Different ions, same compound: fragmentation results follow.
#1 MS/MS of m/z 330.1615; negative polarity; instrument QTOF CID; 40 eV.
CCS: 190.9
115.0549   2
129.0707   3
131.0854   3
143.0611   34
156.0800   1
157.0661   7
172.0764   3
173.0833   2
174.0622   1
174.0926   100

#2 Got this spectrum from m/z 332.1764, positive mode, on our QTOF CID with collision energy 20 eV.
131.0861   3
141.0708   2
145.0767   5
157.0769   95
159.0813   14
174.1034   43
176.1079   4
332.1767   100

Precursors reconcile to 331.1688 from 330.1615 as [M-H]-, 331.1691 from 332.1764 as [M+H]+.
Anyone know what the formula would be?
C21H21N3O
Major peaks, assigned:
from the [M+H]+ precursor, 176.1079 C11H14NO+; 174.1034 C10H12N3+; 159.0813 C11H11O+; 157.0769 C10H9N2+; 145.0767 C9H9N2+
Write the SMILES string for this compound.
Cc1ccccc1C1CC1C(=O)NCc1ncc(-c2ccccc2)[nH]1
